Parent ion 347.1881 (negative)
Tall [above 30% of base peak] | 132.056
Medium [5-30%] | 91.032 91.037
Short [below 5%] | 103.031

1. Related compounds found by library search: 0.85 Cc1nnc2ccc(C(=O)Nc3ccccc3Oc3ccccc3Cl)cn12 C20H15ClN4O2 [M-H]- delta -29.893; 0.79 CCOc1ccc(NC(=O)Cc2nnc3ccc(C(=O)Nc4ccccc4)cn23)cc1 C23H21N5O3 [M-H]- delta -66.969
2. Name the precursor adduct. [M-H]-
3. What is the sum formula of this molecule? C21H24N4O
4. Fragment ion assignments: 132.056 C7H6N3-; 103.031 C6H3N2-
5. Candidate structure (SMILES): Cc1cccc(C2(C(=O)NCCc3nnc4ccccn34)CCCC2)c1
6. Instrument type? Bruker timsTOF Pro 2
7. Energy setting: 40 eV
8. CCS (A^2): 190.1
